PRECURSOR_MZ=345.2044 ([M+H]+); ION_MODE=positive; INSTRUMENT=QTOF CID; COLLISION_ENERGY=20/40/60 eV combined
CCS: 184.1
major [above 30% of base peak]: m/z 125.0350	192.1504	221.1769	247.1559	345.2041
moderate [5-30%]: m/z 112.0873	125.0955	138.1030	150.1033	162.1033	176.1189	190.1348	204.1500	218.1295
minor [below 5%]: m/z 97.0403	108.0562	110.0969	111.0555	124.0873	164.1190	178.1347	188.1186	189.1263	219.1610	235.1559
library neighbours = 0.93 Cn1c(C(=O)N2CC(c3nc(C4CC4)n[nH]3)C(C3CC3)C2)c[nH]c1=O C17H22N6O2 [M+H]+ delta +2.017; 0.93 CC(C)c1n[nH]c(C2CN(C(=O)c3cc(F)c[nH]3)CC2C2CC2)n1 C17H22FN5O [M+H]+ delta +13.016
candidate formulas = C11H30Cl2N8 (+0.2 ppm), C16H28F4O3 (-1.0 ppm), C17H24N6O2 (+3.0 ppm), C14H28ClF3N4 (+4.8 ppm), C18H33O2PS (+9.4 ppm); 37 CHNOPSFCl formulas within 10 ppm
formula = C17H24N6O2
rdbe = 9
smiles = CC(C)c1n[nH]c(C2CN(C(=O)c3c[nH]c(=O)n3C)CC2C2CC2)n1
